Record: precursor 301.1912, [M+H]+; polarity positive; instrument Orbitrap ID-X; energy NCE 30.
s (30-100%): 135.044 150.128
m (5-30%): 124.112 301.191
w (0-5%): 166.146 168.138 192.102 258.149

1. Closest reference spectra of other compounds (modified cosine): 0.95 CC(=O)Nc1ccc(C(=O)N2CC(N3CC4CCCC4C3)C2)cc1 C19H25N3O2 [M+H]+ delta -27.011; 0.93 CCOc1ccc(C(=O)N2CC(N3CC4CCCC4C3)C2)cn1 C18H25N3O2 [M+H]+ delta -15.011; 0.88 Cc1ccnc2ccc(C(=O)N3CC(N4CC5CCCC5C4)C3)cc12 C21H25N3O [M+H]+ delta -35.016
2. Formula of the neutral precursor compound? C18H24N2O2
3. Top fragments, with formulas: 258.149 C16H20NO2+, 150.128 C10H16N+, 135.044 C8H7O2+, 124.112 C8H14N+
4. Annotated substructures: amide, methoxy, tertiary amine, benzene ring, pyrrolidine
5. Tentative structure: COc1ccccc1C(=O)N1CC(N2CC3CCCC3C2)C1
